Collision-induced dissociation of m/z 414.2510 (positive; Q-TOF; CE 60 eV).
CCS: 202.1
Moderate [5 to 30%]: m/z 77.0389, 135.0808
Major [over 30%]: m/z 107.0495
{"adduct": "[M+H]+", "neutral_mass": "413.2427", "fragments": "135.0808 C9H11O+, 107.0495 C7H7O+, 77.0389 C6H5+", "diagnostic_ions": "107.0495 = hydroxybenzyl, 77.0389 = phenyl", "formula": "C22H31N5O3", "groups": "amide; tertiary amine; benzene ring; piperazine", "smiles": "CCOc1ccc(CN2CCN(C(=O)Cn3nc4n(c3=O)CCCCC4)CC2)cc1"}
